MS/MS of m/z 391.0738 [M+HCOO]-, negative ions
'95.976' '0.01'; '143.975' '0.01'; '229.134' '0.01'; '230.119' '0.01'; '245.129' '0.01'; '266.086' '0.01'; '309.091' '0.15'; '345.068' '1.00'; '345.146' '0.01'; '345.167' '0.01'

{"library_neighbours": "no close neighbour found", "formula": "C14H19ClN2O4S", "fragments": "345.068 C14H18ClN2O4S-, 309.091 C14H17N2O4S-", "smiles": "S(N)(=O)(=O)c1cc(C(=O)NC(C)C2CC3CCC2C3)oc1Cl", "instrument": "Orbitrap ID-X", "collision_energy": "NCE 20"}
